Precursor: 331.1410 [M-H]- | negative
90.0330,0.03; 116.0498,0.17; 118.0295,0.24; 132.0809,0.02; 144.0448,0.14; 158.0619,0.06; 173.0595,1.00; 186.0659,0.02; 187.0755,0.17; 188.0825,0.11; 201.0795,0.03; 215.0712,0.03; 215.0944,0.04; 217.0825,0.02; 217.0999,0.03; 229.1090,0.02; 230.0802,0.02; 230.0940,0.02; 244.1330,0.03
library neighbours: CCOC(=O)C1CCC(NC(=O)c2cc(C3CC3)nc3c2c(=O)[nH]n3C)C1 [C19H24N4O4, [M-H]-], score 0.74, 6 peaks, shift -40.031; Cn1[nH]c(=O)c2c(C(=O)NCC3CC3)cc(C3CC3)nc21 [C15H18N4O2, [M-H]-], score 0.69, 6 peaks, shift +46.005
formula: C16H20N4O4
fragments: 215.0944 C11H11N4O-, 188.0825 C10H10N3O-
groups: carboxylic acid, amide, pyridine, pyrazole
smiles: CCC(C(=O)O)N(C)C(=O)c1cc(C2CC2)nc2c1c(=O)[nH]n2C
instrument: Bruker timsTOF Pro 2
collision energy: 60 eV
ccs: 251.3
